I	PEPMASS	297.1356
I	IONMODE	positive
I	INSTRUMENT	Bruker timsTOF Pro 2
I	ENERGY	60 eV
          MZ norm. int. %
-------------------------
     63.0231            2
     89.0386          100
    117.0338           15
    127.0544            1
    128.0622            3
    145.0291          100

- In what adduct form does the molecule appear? [M+H]+
- Composition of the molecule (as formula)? C16H16N4O2
- Structure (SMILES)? Cc1nnc(CNC(=O)c2coc3ccccc23)n1C1CC1
- Name: N-[(4-cyclopropyl-5-methyl-4H-1,2,4-triazol-3-yl)methyl]-1-benzofuran-3-carboxamide
